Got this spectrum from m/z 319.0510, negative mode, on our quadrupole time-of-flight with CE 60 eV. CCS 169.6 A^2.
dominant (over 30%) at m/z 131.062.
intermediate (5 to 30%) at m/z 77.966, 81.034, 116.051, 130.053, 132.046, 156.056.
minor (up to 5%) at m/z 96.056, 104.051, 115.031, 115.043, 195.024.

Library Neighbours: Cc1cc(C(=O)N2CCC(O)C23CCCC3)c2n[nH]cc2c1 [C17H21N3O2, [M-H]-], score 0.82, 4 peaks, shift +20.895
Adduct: [M-H]-
Neutral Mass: 320.0579
Candidate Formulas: C13H12N4O4S (+1.1 ppm), C13H10ClFN6O (-1.8 ppm), C14H13N2O5P (+6.5 ppm), C13H12F4N2OS (-7.4 ppm), C13H17FO4S2 (+9.5 ppm); 85 CHNOPSFCl formulas within 10 ppm
Formula: C13H12N4O4S
Fragments: 116.051 C8H6N-, 115.043 C8H5N-, 77.966 NO2S-
Groups: carboxylic acid; nitrile; sulfonamide; benzene ring; pyrazole
Smiles: Cc1cccc(S(=O)(=O)Nc2cc(C(=O)O)n(C)n2)c1C#N
